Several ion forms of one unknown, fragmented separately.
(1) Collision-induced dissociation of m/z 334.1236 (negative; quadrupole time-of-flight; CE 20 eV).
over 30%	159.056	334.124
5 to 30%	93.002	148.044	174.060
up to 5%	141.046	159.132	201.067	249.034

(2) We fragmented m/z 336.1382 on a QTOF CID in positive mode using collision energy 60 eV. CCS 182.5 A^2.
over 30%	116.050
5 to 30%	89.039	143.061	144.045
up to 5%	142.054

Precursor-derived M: 335.1309 from 334.1236 as [M-H]-; 335.1309 from 336.1382 as [M+H]+.
Q: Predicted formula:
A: C16H21N3O3S
Q: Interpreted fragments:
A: from the [M-H]- precursor, 174.060 C7H12NO2S-, 159.056 C9H7N2O-, 148.044 C5H10NO2S-, 93.002 C2H5O2S-
Q: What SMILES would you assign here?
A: O=C(NCCS(=O)(=O)NCC1CCC1)c1cccc2cc[nH]c12
Q: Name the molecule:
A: N-{2-[(cyclobutylmethyl)sulfamoyl]ethyl}-1H-indole-7-carboxamide
